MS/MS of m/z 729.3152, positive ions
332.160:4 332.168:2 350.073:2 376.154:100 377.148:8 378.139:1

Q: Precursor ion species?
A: [2M+Na]+
Q: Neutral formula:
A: C21H23NO4
Q: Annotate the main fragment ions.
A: 332.160 C20H23NNaO2+
Q: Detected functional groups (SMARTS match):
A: carboxylic acid; amide; methoxy; benzene ring; piperidine
Q: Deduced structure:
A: COc1ccccc1CC(=O)N1CCC(C(=O)O)(c2ccccc2)CC1
Q: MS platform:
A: Bruker timsTOF Pro 2
Q: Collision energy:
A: 60 eV
Q: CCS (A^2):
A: 254.0
